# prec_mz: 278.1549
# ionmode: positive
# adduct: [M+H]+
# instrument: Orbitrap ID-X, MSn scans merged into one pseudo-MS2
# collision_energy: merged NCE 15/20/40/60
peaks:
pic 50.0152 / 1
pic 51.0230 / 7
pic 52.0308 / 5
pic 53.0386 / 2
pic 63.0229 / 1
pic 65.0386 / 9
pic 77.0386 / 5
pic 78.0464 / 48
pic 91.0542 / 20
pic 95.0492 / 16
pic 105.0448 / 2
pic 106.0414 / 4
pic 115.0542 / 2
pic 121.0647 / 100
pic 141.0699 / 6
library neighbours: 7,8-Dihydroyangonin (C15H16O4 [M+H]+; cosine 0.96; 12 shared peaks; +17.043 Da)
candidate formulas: C6H18F3N7O2 (+0.8 ppm), C11H21ClFN5 (+2.4 ppm), C19H19NO (+3.5 ppm), C11H20F5NO (+4.0 ppm), C9H17F2N7O (+4.9 ppm); 8 CHNOPSFCl formulas within 5 ppm
formula: C19H19NO
fragments: 121.0647 C8H9O+, 91.0542 C7H7+, 78.0464 C6H6+
class: Benzenoids > Naphthalenes
smiles: COc1ccc(CNCc2cccc3ccccc23)cc1
